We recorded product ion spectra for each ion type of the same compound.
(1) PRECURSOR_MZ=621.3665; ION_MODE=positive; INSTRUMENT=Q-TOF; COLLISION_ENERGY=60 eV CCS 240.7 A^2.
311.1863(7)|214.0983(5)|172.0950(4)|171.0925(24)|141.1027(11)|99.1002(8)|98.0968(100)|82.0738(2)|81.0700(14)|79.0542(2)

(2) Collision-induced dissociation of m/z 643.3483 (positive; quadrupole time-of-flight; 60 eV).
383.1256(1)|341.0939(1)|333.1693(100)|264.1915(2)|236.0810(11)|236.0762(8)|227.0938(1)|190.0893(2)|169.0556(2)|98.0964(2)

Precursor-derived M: 310.1796 from 621.3665 as [2M+H]+, 310.1795 from 643.3483 as [2M+Na]+.
1. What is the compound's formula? C18H22N4O
2. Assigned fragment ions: from the [2M+Na]+ precursor, 333.1693 C18H22N4NaO+, 236.0810 C14H10N3O+
3. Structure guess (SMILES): CC(NC(=O)N1CC2CCC1C2)c1cccc(-n2cccn2)c1
